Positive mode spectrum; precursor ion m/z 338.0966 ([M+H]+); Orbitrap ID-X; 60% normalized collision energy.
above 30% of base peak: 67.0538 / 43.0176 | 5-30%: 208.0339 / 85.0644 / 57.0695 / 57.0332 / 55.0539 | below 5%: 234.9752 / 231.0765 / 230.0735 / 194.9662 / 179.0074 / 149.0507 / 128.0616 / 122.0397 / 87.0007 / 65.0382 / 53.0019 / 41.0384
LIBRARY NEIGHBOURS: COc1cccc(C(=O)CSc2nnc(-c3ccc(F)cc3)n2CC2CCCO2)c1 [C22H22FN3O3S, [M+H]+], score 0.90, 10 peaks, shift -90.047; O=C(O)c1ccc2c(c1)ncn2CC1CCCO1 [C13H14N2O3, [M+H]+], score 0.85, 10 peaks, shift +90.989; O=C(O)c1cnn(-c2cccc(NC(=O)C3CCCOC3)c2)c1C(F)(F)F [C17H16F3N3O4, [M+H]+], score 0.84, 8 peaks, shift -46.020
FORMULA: C15H16FN3O3S
FRAGMENTS: 208.0339 C9H7FN3S+; 85.0644 C5H9O+; 67.0538 C5H7+; 57.0695 C4H9+; 43.0176 C2H3O+
DIAGNOSTIC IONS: 57.0695 = butyl cation
RDBE: 9
GROUPS: carboxylic acid, thioether, benzene ring, aryl fluoride
SMILES: O=C(O)CSc1nnc(-c2ccc(F)cc2)n1CC1CCCO1
